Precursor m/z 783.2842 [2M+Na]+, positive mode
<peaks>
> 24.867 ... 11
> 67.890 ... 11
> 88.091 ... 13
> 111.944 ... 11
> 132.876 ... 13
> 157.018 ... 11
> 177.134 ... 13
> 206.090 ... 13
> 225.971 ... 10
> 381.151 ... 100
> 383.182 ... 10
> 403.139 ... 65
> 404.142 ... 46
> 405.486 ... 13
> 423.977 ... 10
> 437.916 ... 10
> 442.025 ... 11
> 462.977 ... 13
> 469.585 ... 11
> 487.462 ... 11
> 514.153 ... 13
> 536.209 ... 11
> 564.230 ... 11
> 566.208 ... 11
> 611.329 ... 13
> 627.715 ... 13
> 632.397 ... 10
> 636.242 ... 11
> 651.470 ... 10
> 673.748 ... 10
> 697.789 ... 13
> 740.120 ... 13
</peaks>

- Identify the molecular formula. C20H20N4O4
- RDB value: 13
- Can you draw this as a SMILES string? O=C(C1CCC(c2nc(-c3nccc4ccccc34)no2)O1)N1CCOCC1
- Which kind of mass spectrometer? Bruker timsTOF Pro 2
- CE: 20/40/60 eV combined
- CCS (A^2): 249.9
